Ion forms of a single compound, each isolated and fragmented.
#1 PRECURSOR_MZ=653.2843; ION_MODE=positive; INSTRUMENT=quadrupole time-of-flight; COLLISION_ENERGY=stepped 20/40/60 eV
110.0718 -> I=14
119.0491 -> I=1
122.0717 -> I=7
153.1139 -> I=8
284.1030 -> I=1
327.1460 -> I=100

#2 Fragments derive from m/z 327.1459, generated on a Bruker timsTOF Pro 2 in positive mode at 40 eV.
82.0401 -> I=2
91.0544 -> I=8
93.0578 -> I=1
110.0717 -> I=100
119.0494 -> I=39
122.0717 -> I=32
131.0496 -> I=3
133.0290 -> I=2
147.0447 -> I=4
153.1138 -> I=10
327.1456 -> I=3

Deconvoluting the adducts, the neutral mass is 326.1385 from 653.2843 as [2M+H]+; 326.1386 from 327.1459 as [M+H]+.
Q: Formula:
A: C17H18N4O3
Q: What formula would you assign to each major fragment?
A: from the [M+H]+ precursor, 153.1138 C7H13N4+; 122.0717 C6H8N3+; 119.0494 C8H7O+; 110.0717 C5H8N3+; 91.0544 C7H7+
Q: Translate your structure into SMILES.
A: CN(Cc1nnc2n1CCC2)C(=O)C1Cc2ccccc2C(=O)O1
